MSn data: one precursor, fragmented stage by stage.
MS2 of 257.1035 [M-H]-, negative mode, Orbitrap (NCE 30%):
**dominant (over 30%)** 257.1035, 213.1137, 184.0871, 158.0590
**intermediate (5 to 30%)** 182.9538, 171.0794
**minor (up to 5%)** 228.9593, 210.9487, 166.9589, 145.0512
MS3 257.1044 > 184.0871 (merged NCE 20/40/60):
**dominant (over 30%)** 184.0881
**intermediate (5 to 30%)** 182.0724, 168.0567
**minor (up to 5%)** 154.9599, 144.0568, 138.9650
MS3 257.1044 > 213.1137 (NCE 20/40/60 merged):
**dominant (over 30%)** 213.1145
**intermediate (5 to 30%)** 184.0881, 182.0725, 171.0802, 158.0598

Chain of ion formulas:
C13H13N4O2- -(C2H3NO2)-> C11H10N3-
C13H13N4O2- -(CO2)-> C12H13N4-
FORMULA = C13H14N4O2
SMILES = O=C(O)C1CCN(c2ccc3nccnc3n2)CC1
